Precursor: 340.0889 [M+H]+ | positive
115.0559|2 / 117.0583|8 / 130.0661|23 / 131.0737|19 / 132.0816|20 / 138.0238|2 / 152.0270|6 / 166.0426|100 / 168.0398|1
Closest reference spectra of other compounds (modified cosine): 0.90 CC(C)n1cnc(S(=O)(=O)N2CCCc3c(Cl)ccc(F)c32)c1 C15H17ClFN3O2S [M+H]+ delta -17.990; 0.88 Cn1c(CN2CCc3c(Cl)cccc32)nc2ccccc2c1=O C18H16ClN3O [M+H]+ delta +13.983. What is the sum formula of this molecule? C15H18ClN3O2S. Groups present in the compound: aniline nitrogen, sulfonamide, benzene ring, imidazole, aryl chloride. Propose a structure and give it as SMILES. CC(C)n1cnc(S(=O)(=O)N2CCCc3cccc(Cl)c32)c1. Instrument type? Bruker timsTOF Pro 2. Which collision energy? 60 eV. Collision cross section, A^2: 174.9.
